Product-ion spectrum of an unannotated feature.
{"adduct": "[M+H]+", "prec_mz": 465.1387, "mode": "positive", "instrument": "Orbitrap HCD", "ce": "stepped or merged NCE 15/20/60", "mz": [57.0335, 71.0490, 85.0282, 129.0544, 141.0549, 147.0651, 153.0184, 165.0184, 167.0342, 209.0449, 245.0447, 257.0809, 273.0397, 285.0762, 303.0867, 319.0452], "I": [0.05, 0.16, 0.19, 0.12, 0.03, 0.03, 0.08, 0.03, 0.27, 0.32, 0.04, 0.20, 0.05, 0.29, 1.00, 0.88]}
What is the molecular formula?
C22H24O11
Deduced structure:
COc1cc(O)c2c(=O)cc(C3(O)C=CC(OC4OC(CO)C(O)C(O)C4O)C=C3)oc2c1
